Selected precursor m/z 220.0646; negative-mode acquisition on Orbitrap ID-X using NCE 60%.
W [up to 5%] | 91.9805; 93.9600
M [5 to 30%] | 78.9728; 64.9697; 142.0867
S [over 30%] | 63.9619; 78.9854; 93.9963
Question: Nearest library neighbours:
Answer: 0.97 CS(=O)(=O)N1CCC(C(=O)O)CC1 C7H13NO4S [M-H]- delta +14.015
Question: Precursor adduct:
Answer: [M-H]-
Question: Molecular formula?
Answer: C8H15NO4S
Question: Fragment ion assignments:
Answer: 93.9963 CH4NO2S-, 78.9854 CH3O2S-, 63.9619 O2S-
Question: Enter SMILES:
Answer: CS(=O)(=O)N1CCC(CC(=O)O)CC1
